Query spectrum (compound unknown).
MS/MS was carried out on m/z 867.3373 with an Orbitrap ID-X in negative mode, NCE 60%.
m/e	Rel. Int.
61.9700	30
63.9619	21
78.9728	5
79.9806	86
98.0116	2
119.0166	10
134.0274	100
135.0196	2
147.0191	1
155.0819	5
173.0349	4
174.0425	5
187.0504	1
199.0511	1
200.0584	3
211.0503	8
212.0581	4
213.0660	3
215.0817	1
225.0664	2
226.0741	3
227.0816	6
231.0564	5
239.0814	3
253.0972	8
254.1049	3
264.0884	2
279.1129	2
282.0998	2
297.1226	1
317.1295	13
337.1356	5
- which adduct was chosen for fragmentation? [M-H]-
- Annotated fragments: 119.0166 C4H7O2S-, 79.9806 H2NO2S-, 78.9728 HNO2S-, 63.9619 O2S-, 61.9700 NOS-
- State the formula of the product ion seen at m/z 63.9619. O2S-
- Top-ranked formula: C40H52F4N6O9S
- Index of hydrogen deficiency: 16
- Best-matching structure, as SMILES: CCC1C2CN(C(=O)C(C(C)(C)C)NC(=O)OC3CC3CCCCC(F)(F)c3nc4ccc(OC)cc4nc3O2)C1C(=O)NC1(C(=O)NS(=O)(=O)C2(C)CC2)CC1C(F)F
- Compound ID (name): Voxilaprevir
